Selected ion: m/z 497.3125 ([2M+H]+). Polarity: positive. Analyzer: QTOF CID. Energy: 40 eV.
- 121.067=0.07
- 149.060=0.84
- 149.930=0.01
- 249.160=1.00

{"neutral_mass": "248.1525", "formula": "C14H20N2O2", "fragments": "249.160 C14H21N2O2+; 149.060 C9H9O2+", "rdbe": "6", "smiles": "COc1cc(C(=O)N2CCC(N)CC2)ccc1C"}
